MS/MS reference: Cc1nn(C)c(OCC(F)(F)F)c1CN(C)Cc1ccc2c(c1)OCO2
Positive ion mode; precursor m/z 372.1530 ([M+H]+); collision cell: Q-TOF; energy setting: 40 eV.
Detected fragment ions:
123.056 8 C6H7N2O+
124.063 34 C6H8N2O+
207.074 100 C8H10F3N2O+
